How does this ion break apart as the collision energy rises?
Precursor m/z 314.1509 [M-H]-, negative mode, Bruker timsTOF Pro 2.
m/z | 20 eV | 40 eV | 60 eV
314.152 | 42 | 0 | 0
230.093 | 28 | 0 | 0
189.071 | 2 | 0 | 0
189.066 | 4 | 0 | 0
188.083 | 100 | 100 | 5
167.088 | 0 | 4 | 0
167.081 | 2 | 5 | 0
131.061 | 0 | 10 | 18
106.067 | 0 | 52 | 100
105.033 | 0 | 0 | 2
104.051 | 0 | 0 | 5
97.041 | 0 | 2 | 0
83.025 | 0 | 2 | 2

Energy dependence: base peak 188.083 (C10H10N3O-) at low CE -> 106.067 (C7H8N-) at high CE.
Q: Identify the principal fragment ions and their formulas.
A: 230.093 C12H12N3O2-; 188.083 C10H10N3O-; 131.061 C8H7N2-; 106.067 C7H8N-
Q: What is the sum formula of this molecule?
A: C17H21N3O3
Q: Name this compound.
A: 2-{5-[(1-hydroxycyclopentyl)methyl]-1,2,4-oxadiazol-3-yl}-N-(4-methylphenyl)acetamide
Q: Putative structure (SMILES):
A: Cc1ccc(NC(=O)Cc2noc(CC3(O)CCCC3)n2)cc1
